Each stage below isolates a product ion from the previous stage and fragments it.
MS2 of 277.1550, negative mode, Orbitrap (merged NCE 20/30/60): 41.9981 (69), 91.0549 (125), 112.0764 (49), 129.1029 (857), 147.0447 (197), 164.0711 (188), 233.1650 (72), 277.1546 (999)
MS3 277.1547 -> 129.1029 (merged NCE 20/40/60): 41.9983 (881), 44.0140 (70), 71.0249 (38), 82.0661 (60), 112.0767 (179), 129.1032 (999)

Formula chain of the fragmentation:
C15H21N2O3- -(C9H8O2)-> C6H13N2O-
1. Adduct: [M-H]-
2. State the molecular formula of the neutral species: C15H22N2O3
3. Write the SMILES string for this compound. CC(C)CC(N)C(=O)NC(Cc1ccccc1)C(=O)O
4. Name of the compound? H-leu-phe-oh
